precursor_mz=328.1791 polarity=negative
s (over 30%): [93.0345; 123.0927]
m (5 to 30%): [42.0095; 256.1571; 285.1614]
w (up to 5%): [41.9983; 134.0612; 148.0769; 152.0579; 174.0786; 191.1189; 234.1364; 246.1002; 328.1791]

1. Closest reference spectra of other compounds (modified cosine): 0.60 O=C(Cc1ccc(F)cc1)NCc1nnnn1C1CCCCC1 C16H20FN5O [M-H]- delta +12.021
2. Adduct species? [M-H]-
3. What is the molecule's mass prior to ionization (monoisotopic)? 329.1852
4. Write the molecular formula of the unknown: C17H23N5O2
5. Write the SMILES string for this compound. CC(Oc1ccccc1)C(=O)NCc1nnnn1C1CCCCC1
6. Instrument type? Orbitrap ID-X
7. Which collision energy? 30% (normalized)
